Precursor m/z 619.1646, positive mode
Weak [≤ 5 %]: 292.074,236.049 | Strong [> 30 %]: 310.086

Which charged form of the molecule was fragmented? [2M+H]+. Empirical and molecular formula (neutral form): C13H15N3O4S. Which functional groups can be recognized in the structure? carboxylic acid; aniline nitrogen; sulfonamide; benzene ring; imidazole. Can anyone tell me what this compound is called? 3-[4-(1H-imidazole-4-sulfonamido)phenyl]-2-methylpropanoic acid. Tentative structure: CC(Cc1ccc(NS(=O)(=O)c2c[nH]cn2)cc1)C(=O)O. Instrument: Bruker timsTOF Pro 2. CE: 20 eV. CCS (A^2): 224.3.
